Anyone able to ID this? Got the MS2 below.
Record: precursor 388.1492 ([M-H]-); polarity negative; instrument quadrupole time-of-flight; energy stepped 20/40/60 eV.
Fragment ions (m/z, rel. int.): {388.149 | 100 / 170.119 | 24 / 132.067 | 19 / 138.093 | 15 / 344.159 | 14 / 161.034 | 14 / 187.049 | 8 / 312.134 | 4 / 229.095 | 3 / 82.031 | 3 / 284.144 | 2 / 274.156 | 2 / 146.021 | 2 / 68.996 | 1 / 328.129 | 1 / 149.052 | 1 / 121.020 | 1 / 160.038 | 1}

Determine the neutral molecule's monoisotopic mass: 389.1562. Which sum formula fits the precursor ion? C17H21F3N3O4-. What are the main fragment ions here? 344.159 C16H21F3N3O2-; 170.119 C9H16NO2-; 161.034 C6H4F3N2-; 138.093 C8H12NO-; 132.067 C5H10NO3-. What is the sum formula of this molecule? C17H22F3N3O4. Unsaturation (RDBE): 7. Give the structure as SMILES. COCCN(CC(=O)O)C(=O)C1CCCN(c2ncccc2C(F)(F)F)C1.
